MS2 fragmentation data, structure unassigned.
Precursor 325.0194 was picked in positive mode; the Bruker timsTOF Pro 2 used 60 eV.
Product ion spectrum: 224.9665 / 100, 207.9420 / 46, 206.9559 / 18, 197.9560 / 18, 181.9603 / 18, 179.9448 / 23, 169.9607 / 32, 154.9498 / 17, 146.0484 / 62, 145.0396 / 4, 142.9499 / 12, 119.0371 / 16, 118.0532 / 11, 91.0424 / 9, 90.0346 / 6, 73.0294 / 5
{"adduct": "[M+H]+", "neutral_mass": "324.0110", "precursor_ion": "C13H14BrN2O3+", "fragments": "224.9665 C8H6BrN2O+, 207.9420 C8H3BrNO+, 206.9559 C8H4BrN2+, 146.0484 C8H6N2O+, 118.0532 C7H6N2+", "formula": "C13H13BrN2O3", "groups": "ester; benzene ring; pyrimidine; aryl bromide", "smiles": "CCOC(=O)CCn1cnc2cc(Br)ccc2c1=O"}
